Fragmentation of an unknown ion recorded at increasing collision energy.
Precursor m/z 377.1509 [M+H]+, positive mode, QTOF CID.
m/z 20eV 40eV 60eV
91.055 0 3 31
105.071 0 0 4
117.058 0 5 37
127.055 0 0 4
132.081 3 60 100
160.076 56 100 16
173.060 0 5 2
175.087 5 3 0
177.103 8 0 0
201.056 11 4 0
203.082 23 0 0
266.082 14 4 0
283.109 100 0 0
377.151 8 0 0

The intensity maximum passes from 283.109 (C16H15N2O3+) at low energy to 132.081 (C9H10N+) at high energy.
Fragmentation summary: 283.109 C16H15N2O3+; 266.082 C16H12NO3+; 203.082 C11H11N2O2+; 201.056 C12H9O3+; 160.076 C10H10NO+; 132.081 C9H10N+; 117.058 C8H7N+; 91.055 C7H7+. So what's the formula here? C22H20N2O4. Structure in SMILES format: O=C(NCCN1C(=O)Cc2ccccc21)c1occc1COc1ccccc1.
